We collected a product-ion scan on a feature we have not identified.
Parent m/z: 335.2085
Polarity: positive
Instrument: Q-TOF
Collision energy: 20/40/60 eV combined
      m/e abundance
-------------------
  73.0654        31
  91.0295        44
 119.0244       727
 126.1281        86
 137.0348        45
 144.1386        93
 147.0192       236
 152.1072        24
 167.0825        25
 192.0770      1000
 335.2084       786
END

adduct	[M+H]+
formula	C17H26N4O3
name	N-[2-(dimethylcarbamoyl)pyridin-4-yl]-2,2,6,6-tetramethylmorpholine-4-carboxamide
smiles	CN(C)C(=O)c1cc(NC(=O)N2CC(C)(C)OC(C)(C)C2)ccn1
